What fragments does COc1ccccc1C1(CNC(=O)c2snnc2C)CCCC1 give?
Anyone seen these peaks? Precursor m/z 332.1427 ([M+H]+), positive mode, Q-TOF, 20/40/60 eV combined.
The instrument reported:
S (above 30% of base peak) | 101.0172,332.1433
M (5-30%) | 91.0545,121.0655,135.0446
W (below 5%) | 81.0703,109.0655,144.0236,232.1338
